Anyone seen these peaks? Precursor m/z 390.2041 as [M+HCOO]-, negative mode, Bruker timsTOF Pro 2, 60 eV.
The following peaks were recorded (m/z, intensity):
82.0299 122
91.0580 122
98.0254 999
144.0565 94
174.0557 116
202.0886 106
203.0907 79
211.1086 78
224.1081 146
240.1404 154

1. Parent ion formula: C20H28N3O5-
2. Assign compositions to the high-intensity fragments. 211.1086 C10H15N2O3-, 202.0886 C12H12NO2-, 144.0565 C8H6N3-, 98.0254 C4H4NO2-, 82.0299 C4H4NO-
3. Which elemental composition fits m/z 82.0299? C4H4NO-
4. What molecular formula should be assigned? C19H27N3O3
5. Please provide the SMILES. Cc1ccccc1CNC(=O)C1CC(=O)N(CCN2CCOCC2)C1
